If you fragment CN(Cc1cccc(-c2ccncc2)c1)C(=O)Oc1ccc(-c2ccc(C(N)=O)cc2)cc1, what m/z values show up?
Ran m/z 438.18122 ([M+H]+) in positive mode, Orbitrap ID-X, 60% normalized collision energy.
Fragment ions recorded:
intense (over 30%): m/z 196.05213 [C13H8O2+] 168.08098 [C12H10N+]
moderate (5 to 30%): m/z 169.08876 [C12H11N+] 168.05703 [C12H8O+]
faint (up to 5%): m/z 197.10742 [C13H13N2+] 197.05976 [C13H9O2+] 183.09188 [C12H11N2+] 167.07323 [C12H9N+]
